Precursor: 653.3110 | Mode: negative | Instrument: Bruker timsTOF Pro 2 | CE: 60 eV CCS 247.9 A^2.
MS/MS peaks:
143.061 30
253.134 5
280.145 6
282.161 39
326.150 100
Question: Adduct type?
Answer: [2M-H]-
Question: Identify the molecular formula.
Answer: C18H21N3O3
Question: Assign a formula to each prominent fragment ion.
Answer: 326.150 C18H20N3O3-, 282.161 C17H20N3O-, 280.145 C17H18N3O-, 253.134 C16H17N2O-, 143.061 C9H7N2-
Question: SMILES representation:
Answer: c1cc(C(=O)N2CCCC(CCC(=O)O)C2)ccc1-n1cccn1
Question: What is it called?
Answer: 3-{1-[4-(1H-pyrazol-1-yl)benzoyl]piperidin-3-yl}propanoic acid
